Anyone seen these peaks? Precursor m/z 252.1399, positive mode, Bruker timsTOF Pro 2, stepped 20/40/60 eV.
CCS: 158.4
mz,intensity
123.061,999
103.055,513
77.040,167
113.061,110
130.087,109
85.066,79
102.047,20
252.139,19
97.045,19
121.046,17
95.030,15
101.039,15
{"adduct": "[M+H]+", "formula": "C14H18FNO2", "smiles": "CC(NC(=O)C1CCOCC1)c1ccc(F)cc1"}
